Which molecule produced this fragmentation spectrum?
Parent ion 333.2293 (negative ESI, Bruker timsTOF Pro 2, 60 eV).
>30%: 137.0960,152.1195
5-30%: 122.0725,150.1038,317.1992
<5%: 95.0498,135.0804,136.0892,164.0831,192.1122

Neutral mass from [M-H]-: 333.2293 + 1.0073 = 334.2366 Da.
Accurate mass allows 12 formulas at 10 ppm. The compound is C18H30N4O2 (-0.9 ppm, 6 rings plus double bonds).
Fragment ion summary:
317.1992 C17H25N4O2-, loss of CH4
152.1195 C8H14N3-, loss of C10H15NO2
150.1038 C8H12N3-, loss of C10H17NO2
137.0960 C9H13O-, loss of C9H16N4O
136.0892 C7H10N3-, loss of C11H19NO2
122.0725 C6H8N3-, loss of C12H21NO2
95.0498 C6H7O-, loss of C12H22N4O
Which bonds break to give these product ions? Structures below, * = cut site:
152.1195 *Nc1cc(C(C)(C)C)nn1C
150.1038 *Nc1cc(C(C)(C)C)nn1C
95.0498 *OC1CCCCC1*
Conclusion: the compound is Cn1nc(C(C)(C)C)cc1NC(=O)CN1CCOC2CCCCC21, formula C18H30N4O2.
